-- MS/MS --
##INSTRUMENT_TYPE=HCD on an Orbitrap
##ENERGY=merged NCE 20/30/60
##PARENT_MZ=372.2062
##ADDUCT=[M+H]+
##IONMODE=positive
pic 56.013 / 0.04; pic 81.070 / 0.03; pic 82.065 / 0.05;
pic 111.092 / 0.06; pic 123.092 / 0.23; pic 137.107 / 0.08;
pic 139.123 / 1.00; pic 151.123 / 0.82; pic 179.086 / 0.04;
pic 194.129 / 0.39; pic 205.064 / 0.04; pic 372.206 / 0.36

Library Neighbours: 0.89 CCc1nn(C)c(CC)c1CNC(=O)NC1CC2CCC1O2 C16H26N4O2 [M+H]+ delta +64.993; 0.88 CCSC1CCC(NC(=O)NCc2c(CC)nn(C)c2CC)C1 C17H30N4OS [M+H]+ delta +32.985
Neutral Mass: 371.1991
Formula: C16H29N5O3S
Smiles: CCc1nn(C)c(CC)c1CNC(=O)N1CCC(CS(N)(=O)=O)CC1
